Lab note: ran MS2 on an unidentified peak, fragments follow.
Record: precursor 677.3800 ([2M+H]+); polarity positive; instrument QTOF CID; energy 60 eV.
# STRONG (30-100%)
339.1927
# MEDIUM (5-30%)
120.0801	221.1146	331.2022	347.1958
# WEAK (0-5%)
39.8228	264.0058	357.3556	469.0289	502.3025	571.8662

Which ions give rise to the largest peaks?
339.1927 C18H23N6O+, 120.0801 C8H10N+
m/z 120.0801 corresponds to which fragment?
C8H10N+
What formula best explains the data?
C18H22N6O
Putative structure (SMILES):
CC(Cc1cccnc1)NC(=O)c1cc(C(C)(C)C)n2ncnc2n1
